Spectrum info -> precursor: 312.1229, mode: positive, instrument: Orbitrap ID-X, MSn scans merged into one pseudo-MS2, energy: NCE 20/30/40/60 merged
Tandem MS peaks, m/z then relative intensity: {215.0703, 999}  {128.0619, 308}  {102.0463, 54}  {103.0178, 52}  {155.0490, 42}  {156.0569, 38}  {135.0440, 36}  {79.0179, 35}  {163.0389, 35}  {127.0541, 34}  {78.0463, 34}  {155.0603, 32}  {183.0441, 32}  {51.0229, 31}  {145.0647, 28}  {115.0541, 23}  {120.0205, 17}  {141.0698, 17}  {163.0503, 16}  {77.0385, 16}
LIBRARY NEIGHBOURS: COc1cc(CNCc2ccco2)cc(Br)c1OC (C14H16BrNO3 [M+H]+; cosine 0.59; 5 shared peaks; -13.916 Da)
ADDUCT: [M+H]+
CANDIDATE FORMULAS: C18H17NO4 (-0.4 ppm), C11H17N7O2S (-2.6 ppm), C13H20F3NO2S (-3.4 ppm), C11H19F6NS (+4.4 ppm); 23 CHNOPSFCl formulas within 5 ppm
FORMULA: C18H17NO4
FRAGMENTS: 215.0703 C13H11O3+, 156.0569 C11H8O+, 155.0490 C11H7O+, 128.0619 C10H8+, 103.0178 C7H3O+
GROUPS: ester; methoxy; secondary amine; benzene ring; furan
SMILES: COC(=O)c1ccc(-c2ccc(CNCc3ccco3)o2)cc1
